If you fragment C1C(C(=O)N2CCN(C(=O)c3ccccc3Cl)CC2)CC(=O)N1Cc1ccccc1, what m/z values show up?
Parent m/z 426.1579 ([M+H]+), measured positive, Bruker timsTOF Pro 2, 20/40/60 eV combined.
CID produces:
91.0545 100 C7H7+
120.0811 9 C8H10N+
138.9949 11 C7H4ClO+
307.0841 8 C15H16ClN2O3+
426.1593 33 C23H25ClN3O3+
CCS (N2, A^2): 192.8
